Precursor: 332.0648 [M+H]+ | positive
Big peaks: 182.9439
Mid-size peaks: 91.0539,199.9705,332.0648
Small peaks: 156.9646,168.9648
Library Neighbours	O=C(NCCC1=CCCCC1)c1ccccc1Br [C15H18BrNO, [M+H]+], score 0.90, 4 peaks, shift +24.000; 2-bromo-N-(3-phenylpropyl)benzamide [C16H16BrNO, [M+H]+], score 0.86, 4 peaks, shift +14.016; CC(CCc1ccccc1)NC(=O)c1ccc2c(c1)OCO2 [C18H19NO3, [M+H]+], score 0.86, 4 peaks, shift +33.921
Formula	C17H18BrNO
Diagnostic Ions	91.0539 = benzyl/tropylium
Smiles	C(CCc1ccccc1)CNC(=O)c1cccc(Br)c1
Instrument	Orbitrap ID-X
Collision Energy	30% (normalized)
